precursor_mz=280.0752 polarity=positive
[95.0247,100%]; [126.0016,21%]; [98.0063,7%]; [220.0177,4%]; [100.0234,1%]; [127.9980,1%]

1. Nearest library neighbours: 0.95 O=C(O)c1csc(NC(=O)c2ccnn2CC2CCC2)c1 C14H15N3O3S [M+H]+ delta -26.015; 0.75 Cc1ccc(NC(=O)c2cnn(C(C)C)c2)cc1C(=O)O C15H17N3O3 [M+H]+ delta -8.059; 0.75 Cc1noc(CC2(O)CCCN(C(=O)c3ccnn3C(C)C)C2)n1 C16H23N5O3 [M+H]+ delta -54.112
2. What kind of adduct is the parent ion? [M+H]+
3. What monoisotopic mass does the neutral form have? 279.0678
4. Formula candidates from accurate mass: C12H13N3O3S (+0.6 ppm), C7H14ClN7OS (+3.6 ppm), C11H18ClNO3S (-6.0 ppm), C11H16Cl2FN3 (-9.3 ppm); 41 CHNOPSFCl formulas within 10 ppm
5. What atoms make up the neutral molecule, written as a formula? C12H13N3O3S
6. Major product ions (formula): 220.0177 C9H6N3O2S+, 126.0016 C5H4NOS+, 98.0063 C4H4NS+, 95.0247 C4H3N2O+
7. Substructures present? carboxylic acid, amide, thiophene, pyrazole
8. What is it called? 5-(1-propyl-1H-pyrazole-5-amido)thiophene-3-carboxylic acid
9. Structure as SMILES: CCCn1nccc1C(=O)Nc1cc(C(=O)O)cs1
10. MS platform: Bruker timsTOF Pro 2
11. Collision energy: 40 eV
12. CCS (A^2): 167.1
